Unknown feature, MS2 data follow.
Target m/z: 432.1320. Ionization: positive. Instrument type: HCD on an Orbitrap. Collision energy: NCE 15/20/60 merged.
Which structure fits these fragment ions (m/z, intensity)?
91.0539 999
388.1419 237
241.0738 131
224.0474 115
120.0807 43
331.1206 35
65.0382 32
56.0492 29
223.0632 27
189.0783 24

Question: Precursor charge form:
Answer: [M+H]+
Question: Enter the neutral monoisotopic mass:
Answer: 431.1248
Question: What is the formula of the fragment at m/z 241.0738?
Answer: C11H14ClN2O2+
Question: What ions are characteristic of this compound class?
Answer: 91.0539 = benzyl/tropylium
Question: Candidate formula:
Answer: C21H22ClN3O5
Question: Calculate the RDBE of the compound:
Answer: 12
Question: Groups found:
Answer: amide; lactam; carbamate; benzene ring; aryl chloride
Question: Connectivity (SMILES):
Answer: O=C(CNC(=O)OCc1ccccc1)NCCN1Cc2cc(Cl)ccc2OCC1=O
